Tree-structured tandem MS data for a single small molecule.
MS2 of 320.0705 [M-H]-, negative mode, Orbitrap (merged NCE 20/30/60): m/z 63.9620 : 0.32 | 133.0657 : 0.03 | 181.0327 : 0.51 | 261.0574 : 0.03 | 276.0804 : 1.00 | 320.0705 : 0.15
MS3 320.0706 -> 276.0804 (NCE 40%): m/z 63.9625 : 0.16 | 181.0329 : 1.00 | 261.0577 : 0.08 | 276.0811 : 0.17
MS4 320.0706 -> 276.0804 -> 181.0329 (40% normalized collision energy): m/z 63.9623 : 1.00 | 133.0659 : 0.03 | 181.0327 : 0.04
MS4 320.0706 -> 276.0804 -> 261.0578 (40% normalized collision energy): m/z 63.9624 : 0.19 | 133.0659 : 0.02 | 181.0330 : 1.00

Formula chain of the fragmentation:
C14H14N3O4S- -(CO2)-> C13H14N3O2S- -(C4H5N3)-> C9H9O2S-
C14H14N3O4S- -(CO2)-> C13H14N3O2S- -(CH3)-> C12H11N3O2S-
Q: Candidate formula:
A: C14H15N3O4S
Q: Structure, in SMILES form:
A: Cn1ncc(NS(=O)(=O)c2ccc3c(c2)CCC3)c1C(=O)O
Q: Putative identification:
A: 4-(2,3-dihydro-1H-indene-5-sulfonamido)-1-methyl-1H-pyrazole-5-carboxylic acid
